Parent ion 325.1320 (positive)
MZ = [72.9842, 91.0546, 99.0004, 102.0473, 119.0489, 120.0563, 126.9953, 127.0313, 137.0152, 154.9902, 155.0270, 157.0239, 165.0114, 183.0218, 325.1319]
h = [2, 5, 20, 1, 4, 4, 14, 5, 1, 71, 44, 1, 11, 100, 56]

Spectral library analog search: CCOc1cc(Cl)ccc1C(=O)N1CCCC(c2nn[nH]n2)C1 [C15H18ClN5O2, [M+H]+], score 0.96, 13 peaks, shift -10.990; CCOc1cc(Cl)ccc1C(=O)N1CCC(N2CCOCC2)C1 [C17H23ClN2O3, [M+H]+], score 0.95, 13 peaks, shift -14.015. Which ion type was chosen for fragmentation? [M+H]+. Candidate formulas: C15H13FN8 (0.0 ppm), C16H21ClN2O3 (+2.0 ppm), C20H21O2P (-9.9 ppm); 49 CHNOPSFCl formulas within 10 ppm. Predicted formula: C16H21ClN2O3. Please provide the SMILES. CCOc1cc(Cl)ccc1C(=O)N1CC2OCCN(C)C2C1. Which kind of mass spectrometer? Bruker timsTOF Pro 2. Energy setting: stepped 20/40/60 eV. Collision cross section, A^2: 203.0.
